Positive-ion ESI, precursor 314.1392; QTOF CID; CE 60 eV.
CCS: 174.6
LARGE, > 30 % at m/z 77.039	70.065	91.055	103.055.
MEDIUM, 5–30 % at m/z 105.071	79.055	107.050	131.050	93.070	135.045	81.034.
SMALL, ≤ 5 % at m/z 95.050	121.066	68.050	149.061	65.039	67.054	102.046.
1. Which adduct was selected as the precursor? [M+H]+
2. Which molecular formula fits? C18H19NO4
3. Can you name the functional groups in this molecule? carboxylic acid, amide, benzene ring, pyrrolidine, furan
4. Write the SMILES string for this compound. c1cc(C(=O)O)ccc1CCC(=O)N1CCCC1c1ccco1
